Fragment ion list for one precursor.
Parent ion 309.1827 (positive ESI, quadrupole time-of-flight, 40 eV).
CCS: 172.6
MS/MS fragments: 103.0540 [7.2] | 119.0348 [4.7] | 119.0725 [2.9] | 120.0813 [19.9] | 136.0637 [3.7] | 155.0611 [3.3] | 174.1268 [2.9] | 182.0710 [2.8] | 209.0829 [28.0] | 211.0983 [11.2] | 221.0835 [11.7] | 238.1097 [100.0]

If [M+H]+ is correct, the neutral compound is 309.1827 - 1.0073 = 308.1754 Da.
Note: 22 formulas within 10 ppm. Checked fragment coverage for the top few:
C17H20N6 +1.6 ppm, 100%
C13H25FN2O5 +2.2 ppm, 80%
C9H24N8O2S +3.7 ppm, 79%
C16H24N2O4 +5.9 ppm, 98%
C14H26F2N2OS +6.6 ppm, 78%
Best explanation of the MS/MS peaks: C17H20N6 (+1.6 ppm, RDBE 11).
Fragments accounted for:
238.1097 C13H12N5+, loss of pyrrolidine (C4H9N)
221.0835 C13H9N4+, loss of C4H12N2
136.0637 C5H6N5+, loss of C12H15N
120.0813 C8H10N+, loss of C9H11N5
119.0348 C5H3N4+, loss of C12H18N2
103.0540 C8H7+, loss of C9H14N6
Give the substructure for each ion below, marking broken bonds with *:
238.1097 *C(CNc1ncnc2[nH]ncc12)c1ccccc1
136.0637 *Nc1ncnc2[nH]ncc12
120.0813 *NCC(*)c1ccccc1
119.0348 *c1ncnc2[nH]ncc12
Matched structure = N-[2-phenyl-2-(pyrrolidin-1-yl)ethyl]-1H-pyrazolo[3,4-d]pyrimidin-4-amine, C17H20N6, c1ccc(C(CNc2ncnc3[nH]ncc23)N2CCCC2)cc1
